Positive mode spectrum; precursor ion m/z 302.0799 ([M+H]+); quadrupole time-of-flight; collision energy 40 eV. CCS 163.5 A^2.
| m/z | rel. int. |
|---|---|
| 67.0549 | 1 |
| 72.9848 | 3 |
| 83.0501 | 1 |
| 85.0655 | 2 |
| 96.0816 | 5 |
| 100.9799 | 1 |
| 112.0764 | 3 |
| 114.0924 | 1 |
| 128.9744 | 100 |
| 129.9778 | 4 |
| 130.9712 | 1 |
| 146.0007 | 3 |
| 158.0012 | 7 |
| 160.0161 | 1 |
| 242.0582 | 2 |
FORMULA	C13H16ClNO5
SMILES	O=C(O)CCN(CC1CCCO1)C(=O)c1ccc(Cl)o1
